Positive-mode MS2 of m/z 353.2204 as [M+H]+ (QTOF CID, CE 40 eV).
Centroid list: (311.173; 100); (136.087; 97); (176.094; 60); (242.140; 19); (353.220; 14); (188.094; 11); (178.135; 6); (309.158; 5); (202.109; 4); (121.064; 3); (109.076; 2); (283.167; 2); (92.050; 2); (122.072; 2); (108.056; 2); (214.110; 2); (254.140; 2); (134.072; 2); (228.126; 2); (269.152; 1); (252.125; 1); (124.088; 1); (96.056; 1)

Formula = C18H24N8
Smiles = CC(C)n1cnnc1C1CCCN(c2ncnc3c2ncn3C2CC2)C1
